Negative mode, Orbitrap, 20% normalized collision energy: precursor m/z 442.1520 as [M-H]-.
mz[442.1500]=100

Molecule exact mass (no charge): 443.1594
Assigned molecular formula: C24H21N5O4
Ion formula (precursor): C24H20N5O4-
